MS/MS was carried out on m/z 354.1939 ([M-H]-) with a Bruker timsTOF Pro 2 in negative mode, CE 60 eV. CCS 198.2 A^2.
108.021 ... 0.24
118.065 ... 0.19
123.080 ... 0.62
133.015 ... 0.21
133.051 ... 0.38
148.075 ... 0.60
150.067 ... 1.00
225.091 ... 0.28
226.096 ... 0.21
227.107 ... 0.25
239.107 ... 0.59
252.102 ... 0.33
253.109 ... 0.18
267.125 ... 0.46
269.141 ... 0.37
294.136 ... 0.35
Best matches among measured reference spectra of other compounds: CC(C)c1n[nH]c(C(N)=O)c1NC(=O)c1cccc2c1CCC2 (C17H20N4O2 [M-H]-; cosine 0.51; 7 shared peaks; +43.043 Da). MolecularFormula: C19H25N5O2. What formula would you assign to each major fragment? 267.125 C15H15N4O-; 150.067 C7H8N3O-; 148.075 C9H10NO-. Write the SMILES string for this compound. C=CCN(C)Cc1ccc(C(=O)Nc2c(C(C)C)n[nH]c2C(N)=O)cc1. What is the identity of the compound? 4-(4-{[methyl(prop-2-en-1-yl)amino]methyl}benzamido)-3-(propan-2-yl)-1H-pyrazole-5-carboxamide.
